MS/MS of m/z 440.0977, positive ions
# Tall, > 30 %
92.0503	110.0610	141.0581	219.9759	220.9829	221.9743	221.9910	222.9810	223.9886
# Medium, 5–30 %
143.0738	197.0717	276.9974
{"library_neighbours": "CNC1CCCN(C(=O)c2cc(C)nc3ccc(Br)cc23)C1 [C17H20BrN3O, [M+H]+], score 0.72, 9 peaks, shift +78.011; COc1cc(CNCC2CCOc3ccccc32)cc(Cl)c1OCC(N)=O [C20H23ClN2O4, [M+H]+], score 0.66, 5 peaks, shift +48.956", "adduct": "[M+H]+", "formula": "C22H22BrN3O2", "precursor_ion": "C22H23BrN3O2+", "groups": "amide; benzene ring; pyridine; piperidine; aryl bromide", "smiles": "C1CN(C(=O)c2cc(C)nc3ccc(Br)cc23)CCC1Oc1ccc(C)cn1", "instrument": "Bruker timsTOF Pro 2", "collision_energy": "60 eV", "ccs": "207.1"}
